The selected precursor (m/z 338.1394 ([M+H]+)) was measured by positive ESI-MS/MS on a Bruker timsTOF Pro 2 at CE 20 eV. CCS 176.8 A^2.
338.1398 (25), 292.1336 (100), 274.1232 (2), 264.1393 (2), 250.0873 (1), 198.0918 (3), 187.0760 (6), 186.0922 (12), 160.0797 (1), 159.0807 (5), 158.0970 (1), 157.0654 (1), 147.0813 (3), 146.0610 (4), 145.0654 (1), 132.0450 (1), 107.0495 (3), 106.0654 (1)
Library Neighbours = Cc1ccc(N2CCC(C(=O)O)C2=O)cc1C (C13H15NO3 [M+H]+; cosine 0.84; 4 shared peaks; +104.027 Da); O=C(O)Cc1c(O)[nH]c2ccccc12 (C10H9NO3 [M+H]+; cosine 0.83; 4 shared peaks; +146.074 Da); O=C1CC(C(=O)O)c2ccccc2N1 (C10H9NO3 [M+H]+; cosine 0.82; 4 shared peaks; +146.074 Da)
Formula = C20H19NO4
Precursor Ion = C20H20NO4+
Fragments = 292.1336 C19H18NO2+; 187.0760 C12H11O2+; 186.0922 C12H12NO+
Rdbe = 12
Groups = carboxylic acid, amide, benzene ring
Smiles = O=C(O)Cc1cccc(NC(=O)C2CC23CCOc2ccccc23)c1
